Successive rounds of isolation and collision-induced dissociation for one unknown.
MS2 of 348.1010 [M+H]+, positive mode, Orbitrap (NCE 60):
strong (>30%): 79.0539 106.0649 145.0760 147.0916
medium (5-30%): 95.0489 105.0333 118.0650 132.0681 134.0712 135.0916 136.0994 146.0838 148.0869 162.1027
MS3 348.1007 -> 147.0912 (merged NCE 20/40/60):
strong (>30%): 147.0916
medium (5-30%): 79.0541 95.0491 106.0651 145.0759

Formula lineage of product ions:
C16H18N3O4S+ -(C7H7NO4S)-> C9H11N2+
{"formula": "C16H17N3O4S", "smiles": "Cc1ncc2c(n1)CCC(NS(=O)(=O)c1cccc(C(=O)O)c1)C2"}
